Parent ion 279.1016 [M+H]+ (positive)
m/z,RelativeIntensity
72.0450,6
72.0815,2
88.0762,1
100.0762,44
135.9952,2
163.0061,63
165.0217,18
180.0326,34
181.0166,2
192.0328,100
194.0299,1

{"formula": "C13H15ClN4O", "precursor_ion": "C13H16ClN4O+", "name": "3-[(6-chloroquinoxalin-2-yl)amino]-N,N-dimethylpropanamide", "smiles": "CN(C)C(=O)CCNc1cnc2cc(Cl)ccc2n1", "instrument": "Bruker timsTOF Pro 2", "collision_energy": "40 eV", "ccs": "163.1"}
